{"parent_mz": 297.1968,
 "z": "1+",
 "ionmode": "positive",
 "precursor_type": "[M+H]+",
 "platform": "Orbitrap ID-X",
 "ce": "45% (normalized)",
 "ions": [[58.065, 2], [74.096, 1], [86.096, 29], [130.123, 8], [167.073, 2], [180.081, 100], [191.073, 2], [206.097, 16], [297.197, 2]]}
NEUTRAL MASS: 296.1889
CANDIDATE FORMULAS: C11H26ClFN6 (+1.3 ppm), C19H24N2O (+2.2 ppm), C17H29O2P (-3.4 ppm); 8 CHNOPSFCl formulas within 5 ppm
FORMULA: C19H24N2O
FRAGMENTS: 206.097 C15H12N+; 180.081 C13H10N+; 86.096 C5H12N+
SMILES: CCN(CC)CC(O)Cn1c2ccccc2c2ccccc21
